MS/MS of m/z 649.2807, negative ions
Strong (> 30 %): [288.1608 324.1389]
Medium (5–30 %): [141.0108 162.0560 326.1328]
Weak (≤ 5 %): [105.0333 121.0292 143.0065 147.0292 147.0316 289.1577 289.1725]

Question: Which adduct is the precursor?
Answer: [2M-H]-
Question: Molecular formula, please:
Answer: C17H24ClNO3
Question: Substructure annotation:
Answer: amide; phenol; alcohol; benzene ring; aryl chloride
Question: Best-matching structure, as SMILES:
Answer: CC(O)(CNC(=O)Cc1ccc(O)cc1Cl)C1CCCCC1
Question: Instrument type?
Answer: Bruker timsTOF Pro 2
Question: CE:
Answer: 60 eV
Question: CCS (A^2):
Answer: 250.7
